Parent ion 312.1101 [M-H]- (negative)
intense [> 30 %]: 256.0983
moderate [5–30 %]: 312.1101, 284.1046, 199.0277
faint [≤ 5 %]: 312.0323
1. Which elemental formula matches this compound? C15H15N5O3
2. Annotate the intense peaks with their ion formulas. 199.0277 C11H5NO3-
3. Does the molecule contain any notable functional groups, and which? ketone; benzene ring; pyridine
4. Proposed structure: CCCCn1c(=O)c(C(=O)c2nn[nH]n2)c(O)c2ccccc21
5. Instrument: Orbitrap ID-X
6. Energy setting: NCE 15%
